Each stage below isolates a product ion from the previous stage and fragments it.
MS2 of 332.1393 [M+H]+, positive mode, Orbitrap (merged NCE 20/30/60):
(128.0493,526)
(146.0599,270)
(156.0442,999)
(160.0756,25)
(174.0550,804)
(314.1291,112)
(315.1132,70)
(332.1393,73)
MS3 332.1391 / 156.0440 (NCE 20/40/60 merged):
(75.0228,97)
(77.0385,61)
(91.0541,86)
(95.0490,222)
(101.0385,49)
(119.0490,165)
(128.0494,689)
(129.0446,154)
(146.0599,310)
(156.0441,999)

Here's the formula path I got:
C20H18N3O2+, minus C10H12N2O gives C10H6NO+
Candidate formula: C20H17N3O2
SMILES: NC(=O)c1cccc2c1CCCN2C(=O)c1cccc2cccnc12
